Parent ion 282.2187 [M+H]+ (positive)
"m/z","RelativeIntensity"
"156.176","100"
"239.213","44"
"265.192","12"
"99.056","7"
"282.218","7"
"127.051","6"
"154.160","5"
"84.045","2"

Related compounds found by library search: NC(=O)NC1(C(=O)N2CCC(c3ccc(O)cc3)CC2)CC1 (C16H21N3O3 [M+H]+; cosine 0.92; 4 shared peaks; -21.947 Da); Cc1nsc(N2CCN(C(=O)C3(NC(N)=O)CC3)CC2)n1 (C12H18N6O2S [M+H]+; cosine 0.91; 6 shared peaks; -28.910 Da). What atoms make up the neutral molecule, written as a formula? C15H27N3O2. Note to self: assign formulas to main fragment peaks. 265.192 C15H25N2O2+, 239.213 C14H27N2O+, 156.176 C10H22N+. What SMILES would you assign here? CCC1(CC)CCCN(C(=O)C2(NC(N)=O)CC2)CC1. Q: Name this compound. [1-(4,4-diethylazepane-1-carbonyl)cyclopropyl]urea. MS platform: Bruker timsTOF Pro 2. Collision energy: 20/40/60 eV combined. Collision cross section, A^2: 168.5.
